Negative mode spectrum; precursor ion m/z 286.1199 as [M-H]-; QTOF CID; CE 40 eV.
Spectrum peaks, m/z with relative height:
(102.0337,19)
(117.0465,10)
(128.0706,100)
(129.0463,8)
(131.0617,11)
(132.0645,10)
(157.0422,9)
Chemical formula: C15H17N3O3
Translate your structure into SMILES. O=C(O)C1CCN(C(=O)Cn2cnc3ccccc32)CC1
